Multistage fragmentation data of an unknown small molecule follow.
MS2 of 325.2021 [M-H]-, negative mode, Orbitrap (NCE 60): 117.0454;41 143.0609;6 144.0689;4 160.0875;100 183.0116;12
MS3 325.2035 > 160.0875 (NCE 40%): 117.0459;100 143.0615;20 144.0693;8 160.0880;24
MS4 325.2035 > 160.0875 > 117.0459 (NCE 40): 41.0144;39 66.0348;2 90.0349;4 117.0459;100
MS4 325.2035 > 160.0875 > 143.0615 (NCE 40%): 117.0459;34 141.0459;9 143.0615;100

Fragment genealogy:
C19H25N4O- -(C10H15NO)-> C9H10N3- -(C2H5N)-> C7H5N2-
C19H25N4O- -(C10H15NO)-> C9H10N3- -(H3N)-> C9H7N2-
Q: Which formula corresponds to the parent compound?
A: C19H26N4O
Q: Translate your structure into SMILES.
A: CC(NC(=O)NC1CCC2CCCC2C1)c1nc2ccccc2[nH]1
